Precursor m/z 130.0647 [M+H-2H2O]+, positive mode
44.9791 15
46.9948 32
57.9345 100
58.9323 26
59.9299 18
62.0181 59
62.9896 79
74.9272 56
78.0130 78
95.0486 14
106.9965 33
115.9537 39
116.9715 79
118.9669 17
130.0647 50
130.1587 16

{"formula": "C9H11NO2", "precursor_ion": "C9H8N+", "smiles": "NC(Cc1ccccc1)C(=O)O", "name": "D-phenylalanine", "reported_from": "Caenorhabditis elegans, Escherichia coli and others", "instrument": "Orbitrap ID-X", "collision_energy": "NCE 20/45/60 merged"}
